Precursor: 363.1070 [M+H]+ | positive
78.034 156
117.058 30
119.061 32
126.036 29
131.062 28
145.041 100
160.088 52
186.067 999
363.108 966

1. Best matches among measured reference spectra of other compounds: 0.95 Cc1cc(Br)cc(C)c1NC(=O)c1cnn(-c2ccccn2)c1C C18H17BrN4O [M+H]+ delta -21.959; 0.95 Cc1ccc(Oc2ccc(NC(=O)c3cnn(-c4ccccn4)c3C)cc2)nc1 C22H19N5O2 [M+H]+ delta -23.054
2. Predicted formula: C17H13F3N4O2
3. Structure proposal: Cc1c(C(=O)Nc2ccc(OC(F)F)c(F)c2)cnn1-c1ccccn1
4. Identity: N-[4-(difluoromethoxy)-3-fluorophenyl]-5-methyl-1-(pyridin-2-yl)-1H-pyrazole-4-carboxamide
5. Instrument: Bruker timsTOF Pro 2
6. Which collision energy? stepped 20/40/60 eV
7. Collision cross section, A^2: 186.5
